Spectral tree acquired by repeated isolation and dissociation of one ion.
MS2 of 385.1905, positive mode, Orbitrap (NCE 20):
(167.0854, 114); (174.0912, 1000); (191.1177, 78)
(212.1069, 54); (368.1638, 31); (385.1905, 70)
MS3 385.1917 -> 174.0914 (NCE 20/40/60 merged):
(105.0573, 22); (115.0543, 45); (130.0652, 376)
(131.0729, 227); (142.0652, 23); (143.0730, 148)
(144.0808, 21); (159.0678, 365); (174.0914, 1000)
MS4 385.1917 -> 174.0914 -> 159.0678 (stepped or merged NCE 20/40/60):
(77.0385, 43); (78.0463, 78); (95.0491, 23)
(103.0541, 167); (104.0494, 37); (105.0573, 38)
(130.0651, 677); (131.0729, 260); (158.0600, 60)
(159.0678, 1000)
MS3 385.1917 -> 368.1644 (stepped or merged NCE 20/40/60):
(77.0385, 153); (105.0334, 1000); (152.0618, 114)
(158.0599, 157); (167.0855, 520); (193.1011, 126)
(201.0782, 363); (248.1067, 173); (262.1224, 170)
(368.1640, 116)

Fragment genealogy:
C25H25N2O2+ -(C14H13NO)-> C11H12NO+ -(CH3)-> C10H9NO+
C25H25N2O2+ -(H3N)-> C25H22NO2+
What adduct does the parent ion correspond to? [M+H]+. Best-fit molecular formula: C25H24N2O2. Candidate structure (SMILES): COc1ccc2[nH]cc(CCNC(=O)C(c3ccccc3)c3ccccc3)c2c1.
